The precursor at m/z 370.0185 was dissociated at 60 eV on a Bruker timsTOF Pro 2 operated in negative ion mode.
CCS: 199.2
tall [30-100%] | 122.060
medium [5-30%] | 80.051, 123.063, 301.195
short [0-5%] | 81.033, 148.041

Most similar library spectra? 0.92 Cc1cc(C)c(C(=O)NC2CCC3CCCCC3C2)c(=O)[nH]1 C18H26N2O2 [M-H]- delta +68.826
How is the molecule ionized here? [M-H]-
Anyone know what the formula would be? C15H15Cl2N3O2S
MS2 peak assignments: 80.051 C5H6N-
Structure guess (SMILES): NC(=O)C1(O)CCN(c2nc(-c3cccc(Cl)c3Cl)cs2)CC1
